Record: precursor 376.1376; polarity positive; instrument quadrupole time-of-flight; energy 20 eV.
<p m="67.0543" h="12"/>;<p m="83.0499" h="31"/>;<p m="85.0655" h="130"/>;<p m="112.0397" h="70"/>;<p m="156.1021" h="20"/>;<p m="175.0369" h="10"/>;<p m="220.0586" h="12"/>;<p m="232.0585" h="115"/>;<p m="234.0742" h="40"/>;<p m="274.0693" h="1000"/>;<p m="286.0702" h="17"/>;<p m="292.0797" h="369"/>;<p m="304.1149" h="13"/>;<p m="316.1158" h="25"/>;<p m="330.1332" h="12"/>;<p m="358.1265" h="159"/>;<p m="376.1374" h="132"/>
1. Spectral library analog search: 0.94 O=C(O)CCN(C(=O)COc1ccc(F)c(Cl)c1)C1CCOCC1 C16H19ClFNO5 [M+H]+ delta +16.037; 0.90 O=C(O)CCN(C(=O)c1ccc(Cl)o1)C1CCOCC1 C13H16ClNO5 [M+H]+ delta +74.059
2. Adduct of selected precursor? [M+H]+
3. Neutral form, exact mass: 375.1294
4. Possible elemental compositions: C17H20F3NO5 (+2.6 ppm), C15H25F4NOS2 (-2.8 ppm), C11H23ClFN5O6 (-4.7 ppm), C18H21F4NOS (+6.2 ppm), C13H16F3N7O3 (+9.7 ppm); 95 CHNOPSFCl formulas within 10 ppm
5. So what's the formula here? C17H20F3NO5
6. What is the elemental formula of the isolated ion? C17H21F3NO5+
7. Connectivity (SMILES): O(CC(=O)N(CCC(=O)O)C1CCOCC1)c1cccc(C(F)(F)F)c1
